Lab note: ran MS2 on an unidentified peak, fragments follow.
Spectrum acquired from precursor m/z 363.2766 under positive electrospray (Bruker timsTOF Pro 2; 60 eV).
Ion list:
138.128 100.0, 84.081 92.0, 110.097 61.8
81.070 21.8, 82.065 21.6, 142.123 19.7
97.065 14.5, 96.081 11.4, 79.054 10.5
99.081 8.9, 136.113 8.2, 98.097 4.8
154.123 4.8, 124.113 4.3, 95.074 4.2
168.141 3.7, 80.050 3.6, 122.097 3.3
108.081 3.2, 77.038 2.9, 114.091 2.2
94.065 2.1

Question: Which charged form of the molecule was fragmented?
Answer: [M+H]+
Question: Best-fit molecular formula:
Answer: C20H34N4O2
Question: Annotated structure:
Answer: CC(C)c1noc(C(NC2CCN(CC3CC3)CC2)C2CCOCC2)n1
